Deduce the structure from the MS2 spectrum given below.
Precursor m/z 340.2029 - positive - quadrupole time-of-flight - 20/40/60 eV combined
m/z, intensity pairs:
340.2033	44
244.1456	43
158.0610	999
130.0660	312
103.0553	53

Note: [M+H]+ assumed; M = 340.2029 - 1.0073 = 339.1956 Da.
Exam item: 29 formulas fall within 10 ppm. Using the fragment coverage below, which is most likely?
C13H25N9S +0.8 ppm, 100%
C20H25N3O2 +2.8 ppm, 100%
C13H22FN9O +7.3 ppm, 100%
C15H23F2N7 -7.9 ppm, 100%
The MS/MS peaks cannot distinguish C20H25N3O2 from C13H25N9S. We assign C20H25N3O2 (+2.8 ppm error, RDBE 10).
Main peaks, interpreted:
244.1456 C14H18N3O+, loss of C6H8O
158.0610 C10H8NO+, loss of C10H18N2O
130.0660 C9H8N+, loss of C11H18N2O2
Substructures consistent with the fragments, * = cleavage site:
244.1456 *N1CCN(C(=O)c2cccc3c2ccn3C)CC1
158.0610 *C(=O)c1cccc2c1ccn2C
130.0660 *c1cccc2c1ccn2C
This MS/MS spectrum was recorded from Cn1ccc2c(C(=O)N3CCN(C(=O)C4CCCC4)CC3)cccc21, which has the formula C20H25N3O2.
